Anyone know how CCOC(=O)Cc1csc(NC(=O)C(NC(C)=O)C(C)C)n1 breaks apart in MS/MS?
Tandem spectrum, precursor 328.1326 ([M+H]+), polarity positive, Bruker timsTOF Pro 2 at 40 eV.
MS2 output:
(72.081,0.14) C4H10N+
(113.017,1.00) C4H5N2S+
(114.092,0.05) C6H12NO+
(115.013,0.04)
(137.018,0.02) C6H5N2S+
(141.012,0.04) C5H5N2OS+
(187.054,0.08) C7H11N2O2S+
